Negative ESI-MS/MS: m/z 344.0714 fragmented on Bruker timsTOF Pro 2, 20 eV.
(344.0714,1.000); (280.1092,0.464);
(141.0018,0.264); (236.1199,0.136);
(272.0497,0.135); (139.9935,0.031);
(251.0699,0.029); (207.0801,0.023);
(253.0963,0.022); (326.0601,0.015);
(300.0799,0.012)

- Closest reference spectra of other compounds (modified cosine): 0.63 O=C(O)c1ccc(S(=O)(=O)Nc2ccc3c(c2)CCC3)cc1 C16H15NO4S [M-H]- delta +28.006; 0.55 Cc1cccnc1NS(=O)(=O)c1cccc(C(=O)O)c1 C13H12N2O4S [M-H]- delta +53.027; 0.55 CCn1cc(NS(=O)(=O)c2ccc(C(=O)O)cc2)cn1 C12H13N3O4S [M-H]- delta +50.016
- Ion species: [M-H]-
- Formula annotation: C16H15N3O4S
- Which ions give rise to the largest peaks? 272.0497 C13H10N3O2S-, 141.0018 C6H5O2S-
- Elucidated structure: CCn1cc2ccc(NS(=O)(=O)c3ccc(C(=O)O)cc3)cc2n1
